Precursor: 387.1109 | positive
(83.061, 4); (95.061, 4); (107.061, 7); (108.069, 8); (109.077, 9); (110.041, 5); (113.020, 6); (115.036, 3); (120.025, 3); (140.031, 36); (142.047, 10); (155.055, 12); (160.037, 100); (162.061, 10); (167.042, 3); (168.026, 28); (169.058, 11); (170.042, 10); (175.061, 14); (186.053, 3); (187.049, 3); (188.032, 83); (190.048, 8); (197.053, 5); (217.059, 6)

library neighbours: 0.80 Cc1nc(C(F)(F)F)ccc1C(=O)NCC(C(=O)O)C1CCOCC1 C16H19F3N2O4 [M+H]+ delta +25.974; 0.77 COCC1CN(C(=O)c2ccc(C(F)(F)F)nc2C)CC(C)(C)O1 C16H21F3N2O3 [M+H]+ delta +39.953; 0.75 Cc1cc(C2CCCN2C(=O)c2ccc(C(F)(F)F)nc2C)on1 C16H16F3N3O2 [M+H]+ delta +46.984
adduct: [M+H]+
neutral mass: 386.1024
formula: C16H17F3N4O2S
fragments: 188.032 C8H5F3NO+, 160.037 C7H5F3N+, 140.031 C7H4F2N+
name: 3-(1-methyl-1H-pyrazol-4-yl)-4-[2-methyl-6-(trifluoromethyl)pyridine-3-carbonyl]-1lambda4-thiomorpholin-1-one
smiles: Cc1nc(C(F)(F)F)ccc1C(=O)N1CCS(=O)CC1c1cnn(C)c1
instrument: Bruker timsTOF Pro 2
collision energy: 60 eV
ccs: 182.5
